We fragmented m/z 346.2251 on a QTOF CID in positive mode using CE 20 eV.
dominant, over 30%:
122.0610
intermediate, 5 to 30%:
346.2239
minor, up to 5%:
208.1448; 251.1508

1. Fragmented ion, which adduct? [M+H]+
2. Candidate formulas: C15H28FN5O3 (+0.6 ppm), C9H29FN9O2P (+3.6 ppm), C18H27N5O2 (+3.9 ppm); 18 CHNOPSFCl formulas within 10 ppm
3. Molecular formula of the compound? C18H27N5O2
4. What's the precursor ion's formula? C18H28N5O2+
5. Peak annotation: 251.1508 C12H19N4O2+; 122.0610 C7H8NO+
6. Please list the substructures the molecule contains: amide
7. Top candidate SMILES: n1(C)ccc(C(=O)NC2CCCCC2Cc2nn(C)c(=O)n2C)c1C
